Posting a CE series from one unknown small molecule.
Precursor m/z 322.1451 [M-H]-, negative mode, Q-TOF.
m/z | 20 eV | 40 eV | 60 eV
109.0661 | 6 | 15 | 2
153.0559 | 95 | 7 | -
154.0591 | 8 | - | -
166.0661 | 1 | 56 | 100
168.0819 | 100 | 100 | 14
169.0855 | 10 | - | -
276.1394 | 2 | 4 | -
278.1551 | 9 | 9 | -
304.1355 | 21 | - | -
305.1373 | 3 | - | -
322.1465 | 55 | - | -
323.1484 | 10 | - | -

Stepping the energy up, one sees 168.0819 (C12H10N-) lose its lead to 166.0661 (C12H8N-).
- Peak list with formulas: 304.1355 C20H18NO2-; 168.0819 C12H10N-; 166.0661 C12H8N-; 153.0559 C8H9O3-; 109.0661 C7H9O-
- Molecular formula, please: C20H21NO3
- Elucidated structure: O=C(O)C1CCCCC1C(=O)Nc1ccccc1-c1ccccc1
